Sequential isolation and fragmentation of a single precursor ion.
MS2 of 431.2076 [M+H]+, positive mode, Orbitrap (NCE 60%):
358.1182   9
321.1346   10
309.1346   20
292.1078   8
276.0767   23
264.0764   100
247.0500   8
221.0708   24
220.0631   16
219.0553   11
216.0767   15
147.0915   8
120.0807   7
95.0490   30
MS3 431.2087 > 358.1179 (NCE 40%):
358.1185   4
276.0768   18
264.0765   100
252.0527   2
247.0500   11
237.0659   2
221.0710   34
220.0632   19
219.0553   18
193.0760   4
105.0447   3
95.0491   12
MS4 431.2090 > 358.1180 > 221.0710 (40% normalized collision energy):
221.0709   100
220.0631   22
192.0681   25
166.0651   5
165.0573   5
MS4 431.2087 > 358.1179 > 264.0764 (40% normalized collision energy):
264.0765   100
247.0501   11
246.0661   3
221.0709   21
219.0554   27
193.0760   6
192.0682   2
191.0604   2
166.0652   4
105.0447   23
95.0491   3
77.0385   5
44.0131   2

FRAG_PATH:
C25H27N4O3+ -(C4H11N)-> C21H16N3O3+ -(C7H7NO2)-> C14H9N2O+
C25H27N4O3+ -(C4H11N)-> C21H16N3O3+ -(C6H6O)-> C15H10N3O2+
FORMULA: C25H26N4O3
SMILES: CCN(CC)c1nc2cc(C(=O)NCc3ccc(C)o3)ccc2c(=O)n1-c1ccccc1
